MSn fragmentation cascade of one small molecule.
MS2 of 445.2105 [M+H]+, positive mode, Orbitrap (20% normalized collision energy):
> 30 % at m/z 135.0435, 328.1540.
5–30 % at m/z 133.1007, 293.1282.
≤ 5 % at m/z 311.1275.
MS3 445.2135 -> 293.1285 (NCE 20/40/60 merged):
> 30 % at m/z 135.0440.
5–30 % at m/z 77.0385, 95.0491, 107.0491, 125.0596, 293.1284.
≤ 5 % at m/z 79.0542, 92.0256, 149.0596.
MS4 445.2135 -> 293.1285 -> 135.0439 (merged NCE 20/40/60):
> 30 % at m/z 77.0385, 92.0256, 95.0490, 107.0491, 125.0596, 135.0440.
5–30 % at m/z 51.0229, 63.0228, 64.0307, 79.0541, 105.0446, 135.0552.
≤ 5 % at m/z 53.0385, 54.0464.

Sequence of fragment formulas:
C27H29N2O4+ -(C9H12O2)-> C18H17N2O2+ -(C10H10N2)-> C8H7O2+
Anyone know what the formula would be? C27H28N2O4. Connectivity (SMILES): CCOc1ccc(C(CNC(=O)c2cccc(OC)c2)c2c[nH]c3ccccc23)cc1OC.
